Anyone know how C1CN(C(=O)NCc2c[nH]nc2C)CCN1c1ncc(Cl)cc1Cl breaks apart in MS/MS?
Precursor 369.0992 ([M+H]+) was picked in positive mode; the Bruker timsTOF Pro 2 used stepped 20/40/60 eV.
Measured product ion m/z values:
- m/z: 68.050 intensity: 3
- m/z: 83.061 intensity: 11
- m/z: 95.061 intensity: 100
- m/z: 145.956 intensity: 3
- m/z: 153.022 intensity: 2
- m/z: 188.999 intensity: 31
- m/z: 215.014 intensity: 3
- m/z: 216.010 intensity: 9
- m/z: 232.041 intensity: 35
- m/z: 258.020 intensity: 17
- m/z: 275.047 intensity: 8
